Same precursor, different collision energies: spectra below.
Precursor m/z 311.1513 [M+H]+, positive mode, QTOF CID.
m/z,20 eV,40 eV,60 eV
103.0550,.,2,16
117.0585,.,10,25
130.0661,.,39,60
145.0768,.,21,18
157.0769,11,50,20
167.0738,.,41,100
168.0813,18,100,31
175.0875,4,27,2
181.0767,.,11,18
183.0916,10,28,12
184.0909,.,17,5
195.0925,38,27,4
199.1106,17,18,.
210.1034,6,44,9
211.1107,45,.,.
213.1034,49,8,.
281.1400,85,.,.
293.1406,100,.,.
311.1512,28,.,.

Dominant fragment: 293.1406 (C17H17N4O+) at low energy, 167.0738 (C12H9N+) at high energy.
{"fragments": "293.1406 C17H17N4O+, 281.1400 C16H17N4O+, 213.1034 C13H13N2O+, 210.1034 C13H12N3+, 195.0925 C13H11N2+, 183.0916 C12H11N2+, 181.0767 C12H9N2+, 175.0875 C10H11N2O+", "formula": "C17H18N4O2", "smiles": "c1ccc(-n2nccc2C2OCCC2NCc2cocn2)cc1", "name": "(2S,3S)-N-[(1,3-oxazol-4-yl)methyl]-2-(1-phenyl-1H-pyrazol-5-yl)oxolan-3-amine"}
